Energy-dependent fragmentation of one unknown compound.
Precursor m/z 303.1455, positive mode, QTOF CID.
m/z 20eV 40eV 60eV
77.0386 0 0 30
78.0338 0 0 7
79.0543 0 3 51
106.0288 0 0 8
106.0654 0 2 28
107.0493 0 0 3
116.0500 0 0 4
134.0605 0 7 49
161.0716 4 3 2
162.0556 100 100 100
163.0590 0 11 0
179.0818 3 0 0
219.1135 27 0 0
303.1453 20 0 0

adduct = [M+H]+
formula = C15H18N4O3
smiles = Cc1noc(C(C)(C)NC(=O)c2cc3c([nH]c2=O)CCC3)n1
